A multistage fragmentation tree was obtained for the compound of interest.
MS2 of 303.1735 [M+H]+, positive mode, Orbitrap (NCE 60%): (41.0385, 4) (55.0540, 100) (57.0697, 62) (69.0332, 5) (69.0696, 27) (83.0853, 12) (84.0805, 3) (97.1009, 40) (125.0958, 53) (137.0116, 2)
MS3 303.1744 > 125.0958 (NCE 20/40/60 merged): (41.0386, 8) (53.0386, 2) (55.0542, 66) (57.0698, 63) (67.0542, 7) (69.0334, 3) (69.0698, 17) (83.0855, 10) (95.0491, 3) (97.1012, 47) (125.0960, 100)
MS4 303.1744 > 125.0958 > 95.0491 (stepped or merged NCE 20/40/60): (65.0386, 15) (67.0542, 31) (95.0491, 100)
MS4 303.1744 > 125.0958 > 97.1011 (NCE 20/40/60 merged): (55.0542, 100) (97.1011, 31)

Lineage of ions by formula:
C14H27N2O3S+ -(C6H14N2O2S)-> C8H13O+ -(C2H6)-> C6H7O+
C14H27N2O3S+ -(C6H14N2O2S)-> C8H13O+ -(CO)-> C7H13+
FORMULA: C14H26N2O3S
SMILES: CC1(C)C(C(=O)NCC2CCN(S(C)(=O)=O)C2)C1(C)C
